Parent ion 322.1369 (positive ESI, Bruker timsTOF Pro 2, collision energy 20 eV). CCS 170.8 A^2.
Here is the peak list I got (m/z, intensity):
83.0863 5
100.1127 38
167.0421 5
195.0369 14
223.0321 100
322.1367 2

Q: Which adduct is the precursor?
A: [M+H]+
Q: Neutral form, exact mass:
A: 321.1289
Q: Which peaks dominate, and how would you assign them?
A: 223.0321 C10H5F2N2O2+, 195.0369 C9H5F2N2O+, 100.1127 C6H14N+
Q: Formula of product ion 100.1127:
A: C6H14N+
Q: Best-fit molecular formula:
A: C16H17F2N3O2
Q: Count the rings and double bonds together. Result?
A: 9
Q: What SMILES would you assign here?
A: CC1(C)CCCN1C(=O)Cn1c(=O)cnc2cc(F)c(F)cc21
